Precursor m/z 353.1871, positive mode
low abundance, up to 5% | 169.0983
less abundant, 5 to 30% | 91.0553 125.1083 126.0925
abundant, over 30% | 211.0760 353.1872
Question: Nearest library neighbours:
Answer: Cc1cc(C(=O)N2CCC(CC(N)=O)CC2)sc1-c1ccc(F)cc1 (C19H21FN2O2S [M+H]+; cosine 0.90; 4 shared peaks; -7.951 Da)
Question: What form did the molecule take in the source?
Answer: [M+H]+
Question: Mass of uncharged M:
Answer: 352.1787
Question: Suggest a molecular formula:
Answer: C21H24N2O3
Question: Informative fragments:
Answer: 91.0553 = benzyl/tropylium
Question: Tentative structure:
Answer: O=C(NCCCN1CCCC1=O)c1ccc(OCc2ccccc2)cc1
Question: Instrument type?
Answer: Bruker timsTOF Pro 2
Question: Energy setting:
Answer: 20 eV
Question: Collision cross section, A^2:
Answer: 195.9
